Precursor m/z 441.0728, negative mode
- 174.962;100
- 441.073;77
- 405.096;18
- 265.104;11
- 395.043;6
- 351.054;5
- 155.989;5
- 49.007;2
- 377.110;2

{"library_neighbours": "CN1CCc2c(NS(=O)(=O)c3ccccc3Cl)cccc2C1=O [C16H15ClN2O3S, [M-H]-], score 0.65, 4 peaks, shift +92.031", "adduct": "[M-H]-", "candidate_formulas": "C15H21F6O4PS (-0.4 ppm), C10H16F6N8OS2 (+1.8 ppm), C23H17F3N2S2 (+3.5 ppm), C21H21ClF2O4S (-3.7 ppm); 180 CHNOPSFCl formulas within 5 ppm", "formula": "C21H21ClF2O4S", "fragments": "405.096 C21H19F2O4S-; 174.962 C6H4ClO2S-", "neutral_losses": "ClH (hydrogen chloride) to 405.096", "smiles": "O=C(O)CCC1CCC(c2cc(F)ccc2F)(S(=O)(=O)c2ccc(Cl)cc2)CC1", "instrument": "Orbitrap ID-X", "collision_energy": "NCE 20"}
